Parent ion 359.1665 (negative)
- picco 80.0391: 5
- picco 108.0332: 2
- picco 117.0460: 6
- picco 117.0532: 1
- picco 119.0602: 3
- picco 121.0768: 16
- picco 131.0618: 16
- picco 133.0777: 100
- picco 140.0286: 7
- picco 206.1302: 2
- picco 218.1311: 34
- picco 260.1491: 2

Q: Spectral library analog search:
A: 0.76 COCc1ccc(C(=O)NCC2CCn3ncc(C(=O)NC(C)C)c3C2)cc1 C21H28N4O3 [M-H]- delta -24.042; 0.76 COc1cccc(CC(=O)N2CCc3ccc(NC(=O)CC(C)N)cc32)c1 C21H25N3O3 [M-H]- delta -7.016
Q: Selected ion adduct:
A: [M-H]-
Q: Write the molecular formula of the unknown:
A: C17H24N6OS
Q: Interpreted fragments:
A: 218.1311 C12H16N3O-, 133.0777 C8H9N2-, 121.0768 C7H9N2-
Q: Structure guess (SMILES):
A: CC(C)NC(=O)c1cnn2c1CC(CNc1nc(C3CC3)ns1)CC2
Q: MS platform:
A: Bruker timsTOF Pro 2
Q: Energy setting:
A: 60 eV
Q: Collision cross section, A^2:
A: 186.7
